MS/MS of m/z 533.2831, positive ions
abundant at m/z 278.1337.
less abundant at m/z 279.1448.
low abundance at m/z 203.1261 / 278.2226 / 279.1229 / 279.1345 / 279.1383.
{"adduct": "[2M+Na]+", "formula": "C13H21NO4", "precursor_ion": "C26H42N2NaO8+", "fragments": "278.1337 C13H21NNaO4+", "smiles": "CC1CCOC1C(=O)N1CC(C)C(C)(C(=O)O)C1", "instrument": "Bruker timsTOF Pro 2", "collision_energy": "stepped 20/40/60 eV", "ccs": "233.3"}
